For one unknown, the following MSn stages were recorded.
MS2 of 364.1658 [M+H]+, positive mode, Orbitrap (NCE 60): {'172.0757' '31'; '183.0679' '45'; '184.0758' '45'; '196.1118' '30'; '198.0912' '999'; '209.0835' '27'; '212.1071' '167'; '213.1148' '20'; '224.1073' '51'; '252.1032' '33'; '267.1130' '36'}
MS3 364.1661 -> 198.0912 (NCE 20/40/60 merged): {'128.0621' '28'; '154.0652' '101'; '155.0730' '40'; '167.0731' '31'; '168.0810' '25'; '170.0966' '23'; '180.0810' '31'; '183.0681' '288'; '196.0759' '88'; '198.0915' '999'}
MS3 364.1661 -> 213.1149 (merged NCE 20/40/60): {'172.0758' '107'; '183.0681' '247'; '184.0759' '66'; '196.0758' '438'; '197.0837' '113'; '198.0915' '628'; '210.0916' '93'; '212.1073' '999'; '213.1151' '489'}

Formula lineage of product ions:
C21H22N3O3+ -(C8H10N2O2)-> C13H12NO+
C21H22N3O3+ -(C7H7N2O2)-> C14H15NO+
Formula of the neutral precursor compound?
C21H21N3O3
So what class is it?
Organoheterocyclic compounds / Piperazinoazepines
Which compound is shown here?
Austamide
2D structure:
CC1(C)C=CN2C(=O)C3=CCCN3C(=O)C2CC12Nc1ccccc1C2=O
